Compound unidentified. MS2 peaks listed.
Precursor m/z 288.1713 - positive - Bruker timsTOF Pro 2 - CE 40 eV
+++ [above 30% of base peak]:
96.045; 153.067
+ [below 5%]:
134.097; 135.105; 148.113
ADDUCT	[M+H]+
NEUTRAL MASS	287.1634
PRECURSOR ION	C16H22N3O2+
FRAGMENTS	153.067 C7H9N2O2+
FORMULA	C16H21N3O2
RDBE	8
GROUPS	aniline nitrogen, benzene ring, pyrimidine
SMILES	Cc1ccc(N(C)Cc2cn(C)c(=O)n(C)c2=O)c(C)c1
